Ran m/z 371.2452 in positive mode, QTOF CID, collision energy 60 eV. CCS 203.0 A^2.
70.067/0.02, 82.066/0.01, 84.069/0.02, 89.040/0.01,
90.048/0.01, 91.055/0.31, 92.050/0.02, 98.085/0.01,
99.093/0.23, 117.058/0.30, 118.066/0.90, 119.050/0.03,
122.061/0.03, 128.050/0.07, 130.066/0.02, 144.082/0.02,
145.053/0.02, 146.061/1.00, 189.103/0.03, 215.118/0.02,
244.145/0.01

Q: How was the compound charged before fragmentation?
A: [M+H]+
Q: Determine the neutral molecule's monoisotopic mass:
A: 370.2369
Q: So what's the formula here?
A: C21H30N4O2
Q: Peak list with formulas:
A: 146.061 C9H8NO+, 118.066 C8H8N+, 117.058 C8H7N+, 99.093 C5H11N2+, 91.055 C7H7+
Q: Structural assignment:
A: CC1CCCCN1C(=O)CN1CCN(C(=O)C2CC2c2cccnc2)CC1
